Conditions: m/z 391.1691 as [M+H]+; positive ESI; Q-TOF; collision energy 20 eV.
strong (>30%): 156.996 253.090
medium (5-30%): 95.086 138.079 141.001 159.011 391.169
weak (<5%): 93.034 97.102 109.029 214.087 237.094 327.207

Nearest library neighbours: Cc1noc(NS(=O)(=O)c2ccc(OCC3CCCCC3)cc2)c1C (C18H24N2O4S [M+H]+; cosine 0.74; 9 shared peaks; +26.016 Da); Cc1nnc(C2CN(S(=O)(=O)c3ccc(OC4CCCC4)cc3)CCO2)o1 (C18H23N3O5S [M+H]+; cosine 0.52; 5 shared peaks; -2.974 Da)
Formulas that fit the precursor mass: C20H26N2O4S (+1.3 ppm), C11H26N4O11 (+5.2 ppm), C23H28ClFS (+8.7 ppm); 118 CHNOPSFCl formulas within 10 ppm
Best-fit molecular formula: C20H26N2O4S
Exam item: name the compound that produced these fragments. 4-(cyclohexylmethoxy)-N-(5-cyclopropyl-3-methyl-1,2-oxazol-4-yl)benzene-1-sulfonamide
Structure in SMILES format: Cc1noc(C2CC2)c1NS(=O)(=O)c1ccc(OCC2CCCCC2)cc1
